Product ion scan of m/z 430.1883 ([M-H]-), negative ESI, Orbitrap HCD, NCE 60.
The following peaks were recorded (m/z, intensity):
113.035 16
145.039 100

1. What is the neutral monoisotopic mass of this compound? 431.1957
2. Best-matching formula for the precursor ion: C24H24N5O3-
3. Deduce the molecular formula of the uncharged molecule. C24H25N5O3
4. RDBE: 15
5. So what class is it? Carboxylic acids and derivatives
6. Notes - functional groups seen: amide; benzene ring; indole; pyrimidine
7. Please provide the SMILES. CC(NC(=O)C(C)n1cnc2ccccc2c1=O)C(=O)NCCc1c[nH]c2ccccc12
